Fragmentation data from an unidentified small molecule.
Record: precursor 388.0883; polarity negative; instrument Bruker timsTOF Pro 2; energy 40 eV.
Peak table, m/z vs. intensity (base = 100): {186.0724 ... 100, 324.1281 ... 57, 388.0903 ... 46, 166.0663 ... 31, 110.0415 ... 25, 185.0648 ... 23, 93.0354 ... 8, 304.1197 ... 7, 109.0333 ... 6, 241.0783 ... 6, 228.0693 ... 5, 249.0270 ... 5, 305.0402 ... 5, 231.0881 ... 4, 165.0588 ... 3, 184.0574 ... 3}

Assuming [M-H]-, what neutral mass results? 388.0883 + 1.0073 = 389.0956 Da.
Elemental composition C17H16FN5O3S (-0.5 ppm, RDBE 12), picked from 152 formulas within 10 ppm.
Annotated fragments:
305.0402 C14H10FN2O3S-, loss of C3H5N3
110.0415 C6H5FN-, loss of C11H10N4O3S
Explained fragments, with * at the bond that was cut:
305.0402 *CNC(=O)c1ccc(S(=O)(=O)Nc2ccccc2F)cc1
110.0415 *Nc1ccccc1F
Note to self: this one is Cn1ncnc1CNC(=O)c1ccc(S(=O)(=O)Nc2ccccc2F)cc1, C17H16FN5O3S.
